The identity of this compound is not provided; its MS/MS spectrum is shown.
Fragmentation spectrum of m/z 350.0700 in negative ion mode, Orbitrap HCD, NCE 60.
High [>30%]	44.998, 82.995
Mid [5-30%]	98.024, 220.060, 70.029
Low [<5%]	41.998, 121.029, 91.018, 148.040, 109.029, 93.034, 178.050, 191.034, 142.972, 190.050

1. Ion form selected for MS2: [M+HCOO]-
2. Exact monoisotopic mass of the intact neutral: 305.0722
3. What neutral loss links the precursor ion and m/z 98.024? C12H12O4S
4. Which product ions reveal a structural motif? 41.998 = cyanate
5. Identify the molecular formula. C15H15NO4S
6. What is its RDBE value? 9
7. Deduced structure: CC(O)(CNC(=O)c1ccc2c(c1)OCO2)c1cccs1
